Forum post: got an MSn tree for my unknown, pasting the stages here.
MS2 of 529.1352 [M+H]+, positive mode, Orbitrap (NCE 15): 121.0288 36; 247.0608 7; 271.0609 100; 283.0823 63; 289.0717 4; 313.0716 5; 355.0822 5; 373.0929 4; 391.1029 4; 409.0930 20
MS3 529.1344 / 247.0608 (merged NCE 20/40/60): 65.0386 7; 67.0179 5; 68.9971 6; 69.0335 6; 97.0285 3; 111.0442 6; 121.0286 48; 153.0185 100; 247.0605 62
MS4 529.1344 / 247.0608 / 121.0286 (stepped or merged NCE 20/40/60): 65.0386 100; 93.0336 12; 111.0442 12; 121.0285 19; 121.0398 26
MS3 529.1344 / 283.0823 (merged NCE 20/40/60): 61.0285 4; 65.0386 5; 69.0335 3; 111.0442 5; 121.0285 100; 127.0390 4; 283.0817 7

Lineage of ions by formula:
C26H25O12+, minus C13H14O7 gives C13H11O5+, minus C6H6O3 gives C7H5O2+
C26H25O12+, minus C13H10O5 gives C13H15O7+
State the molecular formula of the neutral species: C26H24O12
Resolved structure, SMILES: O=C(OC1C(c2c(O)cc(O)c(C(=O)c3ccc(O)cc3)c2O)OC(CO)C(O)C1O)c1ccc(O)cc1
